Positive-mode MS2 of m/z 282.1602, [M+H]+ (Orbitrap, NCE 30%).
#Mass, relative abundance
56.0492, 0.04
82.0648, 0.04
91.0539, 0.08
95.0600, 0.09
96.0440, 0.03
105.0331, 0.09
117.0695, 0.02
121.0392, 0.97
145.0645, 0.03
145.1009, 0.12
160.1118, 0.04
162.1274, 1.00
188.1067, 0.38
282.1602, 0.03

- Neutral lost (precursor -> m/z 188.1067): C5H6N2
- Top-ranked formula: C17H19N3O
- Structure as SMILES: O=C(Nc1ccncc1)N1CCCCC1c1ccccc1
